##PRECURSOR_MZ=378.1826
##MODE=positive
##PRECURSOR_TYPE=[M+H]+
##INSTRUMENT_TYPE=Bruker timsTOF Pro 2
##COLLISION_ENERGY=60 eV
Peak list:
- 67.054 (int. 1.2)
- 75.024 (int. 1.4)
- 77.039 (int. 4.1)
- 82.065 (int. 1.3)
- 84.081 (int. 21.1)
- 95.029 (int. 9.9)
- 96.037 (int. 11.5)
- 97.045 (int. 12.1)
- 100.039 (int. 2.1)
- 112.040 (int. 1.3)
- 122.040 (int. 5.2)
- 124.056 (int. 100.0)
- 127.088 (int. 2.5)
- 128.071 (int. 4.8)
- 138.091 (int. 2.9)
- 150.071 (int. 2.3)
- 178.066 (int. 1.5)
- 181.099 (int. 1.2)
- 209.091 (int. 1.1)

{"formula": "C19H24FN3O4", "groups": "amide, lactam, carbamate, benzene ring, piperidine, aryl fluoride", "name": "ethyl N-{1-[1-(4-fluorophenyl)-5-oxopyrrolidine-3-carbonyl]piperidin-3-yl}carbamate", "smiles": "CCOC(=O)NC1CCCN(C(=O)C2CC(=O)N(c3ccc(F)cc3)C2)C1"}
